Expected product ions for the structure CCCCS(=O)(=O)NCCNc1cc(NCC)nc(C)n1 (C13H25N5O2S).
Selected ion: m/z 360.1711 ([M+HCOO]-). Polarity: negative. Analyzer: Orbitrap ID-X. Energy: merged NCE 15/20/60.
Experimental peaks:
"314.1638","100"
"79.9804","30"
"151.0977","21"
"136.0427","21"
"194.1395","14"
"63.9617","10"
"44.9976","7"
"78.9726","5"
"123.0666","4"
"61.9699","3"
"122.0588","2"
